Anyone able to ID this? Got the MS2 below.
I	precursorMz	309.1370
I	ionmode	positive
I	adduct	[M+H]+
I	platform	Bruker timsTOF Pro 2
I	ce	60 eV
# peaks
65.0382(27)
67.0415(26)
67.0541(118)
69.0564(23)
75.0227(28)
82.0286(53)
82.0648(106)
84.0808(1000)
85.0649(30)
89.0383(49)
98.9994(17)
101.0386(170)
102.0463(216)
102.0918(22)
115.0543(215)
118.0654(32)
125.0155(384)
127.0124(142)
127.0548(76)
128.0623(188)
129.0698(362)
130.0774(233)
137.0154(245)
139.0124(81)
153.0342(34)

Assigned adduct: [M+H]+. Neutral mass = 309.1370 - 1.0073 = 308.1297 Da.
formula_candidates=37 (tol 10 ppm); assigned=C16H21ClN2O2; error=+1.8 ppm; rdbe=7
Peak-by-peak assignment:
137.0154 C8H6Cl+, loss of C8H16N2O2
130.0774 C10H10+, loss of C6H12ClN2O2
129.0698 C10H9+, loss of C6H13ClN2O2
128.0623 C10H8+, loss of C6H14ClN2O2
125.0155 C7H6Cl+, loss of C9H16N2O2; chlorobenzyl
115.0543 C9H7+, loss of C7H15ClN2O2
102.0463 C8H6+, loss of C8H16ClN2O2
101.0386 C8H5+, loss of C8H17ClN2O2
84.0808 C5H10N+, loss of C11H12ClNO2; tetrahydropyridinium (piperidine type)
Q: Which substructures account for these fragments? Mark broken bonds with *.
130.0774 *CC1(c2ccc(*)cc2)CC1
129.0698 *CC1(c2ccc(*)cc2)CC1
128.0623 *CC1(c2ccc(*)cc2)CC1
115.0543 *c1ccc(C2(*)CC2)cc1
Name: N-{[1-(4-chlorophenyl)cyclopropyl]methyl}-3-hydroxypiperidine-1-carboxamide; Formula: C16H21ClN2O2; SMILES: c1cc(C2(CNC(=O)N3CCCC(O)C3)CC2)ccc1Cl
Spatial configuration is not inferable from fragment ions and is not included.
